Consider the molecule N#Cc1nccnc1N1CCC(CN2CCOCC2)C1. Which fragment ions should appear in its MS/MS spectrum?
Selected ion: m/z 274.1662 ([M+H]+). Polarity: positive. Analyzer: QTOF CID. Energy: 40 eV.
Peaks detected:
# Ion m/z | height (%) | ion
70.0657 | 2 | C4H8N+
79.0293 | 4 | C4H3N2+
100.0763 | 100 | C5H10NO+
102.0923 | 3 | C5H12NO+
104.0251 | 4 | C5H2N3+
132.0559 | 4 | C7H6N3+
133.0517 | 48 | C6H5N4+
143.0614 | 4 | C9H7N2+
145.0552 | 4 | 
146.0716 | 3 | C8H8N3+
147.0660 | 2 | C7H7N4+
158.0721 | 3 | C9H8N3+
159.0673 | 21 | C8H7N4+
160.0878 | 5 | C9H10N3+
170.0721 | 15 | C10H8N3+
171.0691 | 7 | C9H7N4+
172.0746 | 5 | 
185.0831 | 4 | C10H9N4+
187.0988 | 23 | C10H11N4+
274.1670 | 4 | C14H20N5O+
